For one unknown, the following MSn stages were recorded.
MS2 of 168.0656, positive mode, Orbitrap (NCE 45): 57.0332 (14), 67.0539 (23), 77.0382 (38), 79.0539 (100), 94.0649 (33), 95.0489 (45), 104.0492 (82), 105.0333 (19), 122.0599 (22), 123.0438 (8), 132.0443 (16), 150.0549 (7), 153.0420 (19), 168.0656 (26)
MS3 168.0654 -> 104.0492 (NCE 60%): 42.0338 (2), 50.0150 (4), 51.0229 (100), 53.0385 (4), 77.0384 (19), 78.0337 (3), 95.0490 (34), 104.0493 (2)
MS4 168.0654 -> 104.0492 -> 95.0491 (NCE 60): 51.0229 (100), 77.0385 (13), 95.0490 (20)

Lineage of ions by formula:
C8H10NO3+ -(CH4O3)-> C7H6N+
{"adduct": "[M+H]+", "formula": "C8H9NO3", "smiles": "CCc1cc(C(=O)O)cc(=O)[nH]1"}
